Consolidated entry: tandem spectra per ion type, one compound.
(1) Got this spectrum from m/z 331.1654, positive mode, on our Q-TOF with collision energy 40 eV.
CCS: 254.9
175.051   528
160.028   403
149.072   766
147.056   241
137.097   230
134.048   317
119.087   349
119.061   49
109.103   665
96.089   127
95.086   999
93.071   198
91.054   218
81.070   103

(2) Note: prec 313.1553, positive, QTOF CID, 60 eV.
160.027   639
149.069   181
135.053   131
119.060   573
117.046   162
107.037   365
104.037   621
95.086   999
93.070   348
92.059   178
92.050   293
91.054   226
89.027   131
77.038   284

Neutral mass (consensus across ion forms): 330.1581 from 331.1654 as [M+H]+, 330.1586 from 313.1553 as [M+H-H2O]+
1. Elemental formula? C18H22N2O4
2. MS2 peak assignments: from the [M+H]+ precursor, 175.051 C9H7N2O2+; 160.028 C8H4N2O2+; 149.072 C8H9N2O+; 109.103 C8H13+; 95.086 C7H11+
3. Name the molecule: 1-{[(5-cyano-2-methoxyphenyl)carbamoyl]methyl}cycloheptane-1-carboxylic acid
4. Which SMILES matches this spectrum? COc1ccc(C#N)cc1NC(=O)CC1(C(=O)O)CCCCCC1
